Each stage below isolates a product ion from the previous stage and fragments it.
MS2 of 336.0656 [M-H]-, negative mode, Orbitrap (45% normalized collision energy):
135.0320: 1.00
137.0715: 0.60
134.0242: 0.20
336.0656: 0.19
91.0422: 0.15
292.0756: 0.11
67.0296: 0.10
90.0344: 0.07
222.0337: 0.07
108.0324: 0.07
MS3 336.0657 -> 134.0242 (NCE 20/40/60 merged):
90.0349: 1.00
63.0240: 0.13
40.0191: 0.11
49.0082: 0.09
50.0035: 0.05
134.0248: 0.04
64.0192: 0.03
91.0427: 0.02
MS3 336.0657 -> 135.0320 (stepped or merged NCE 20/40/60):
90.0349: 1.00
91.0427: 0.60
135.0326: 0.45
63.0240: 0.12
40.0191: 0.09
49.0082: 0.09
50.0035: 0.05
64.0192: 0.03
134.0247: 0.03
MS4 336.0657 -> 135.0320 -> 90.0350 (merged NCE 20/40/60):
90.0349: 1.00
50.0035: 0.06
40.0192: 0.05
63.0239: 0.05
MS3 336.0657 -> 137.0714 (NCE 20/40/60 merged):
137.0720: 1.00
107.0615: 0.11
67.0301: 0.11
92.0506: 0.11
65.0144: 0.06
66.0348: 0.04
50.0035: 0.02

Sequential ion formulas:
C14H14N3O5S- -(C7H10N2O3S)-> C7H4NO2-
C14H14N3O5S- -(C7H9N2O3S)-> C7H5NO2- -(CHO2)-> C6H4N-
C14H14N3O5S- -(C7H5NO4S)-> C7H9N2O-
Question: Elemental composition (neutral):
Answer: C14H15N3O5S
Question: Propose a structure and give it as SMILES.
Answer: O=C(O)c1ccc(NS(=O)(=O)c2cnn(C3CCOC3)c2)cc1
